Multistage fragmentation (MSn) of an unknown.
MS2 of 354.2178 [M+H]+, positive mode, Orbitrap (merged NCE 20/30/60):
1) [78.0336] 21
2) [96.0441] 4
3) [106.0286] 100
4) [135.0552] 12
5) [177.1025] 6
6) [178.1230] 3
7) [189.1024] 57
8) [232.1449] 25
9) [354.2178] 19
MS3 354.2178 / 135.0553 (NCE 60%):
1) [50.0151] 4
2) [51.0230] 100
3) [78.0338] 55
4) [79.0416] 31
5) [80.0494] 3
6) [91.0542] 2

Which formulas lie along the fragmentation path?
C21H28N3O2+, minus C14H21NO gives C7H7N2O+
1. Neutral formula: C21H27N3O2
2. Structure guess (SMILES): Cc1ccc(C)c(OCCNC2CCN(C(=O)c3ccncc3)CC2)c1
